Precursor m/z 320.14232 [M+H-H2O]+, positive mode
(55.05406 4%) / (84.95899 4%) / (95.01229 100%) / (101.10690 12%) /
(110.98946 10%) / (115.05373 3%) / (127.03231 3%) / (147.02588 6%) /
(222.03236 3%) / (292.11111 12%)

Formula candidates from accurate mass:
C14H25F2N3S2 (-0.6 ppm), C16H23N3O3S (-1.2 ppm), C9H17F6N7 (+1.9 ppm), C13H21F2N3O5 (+2.0 ppm), C9H23N9OS2 (-3.2 ppm); 23 CHNOPSFCl formulas within 5 ppm
Neutral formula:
C16H23N3O3S
Compound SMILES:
CCN1CCN(S(=O)(=O)c2ccc(N3CCCC3=O)cc2)CC1
Instrument:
Orbitrap ID-X
Collision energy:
NCE 60
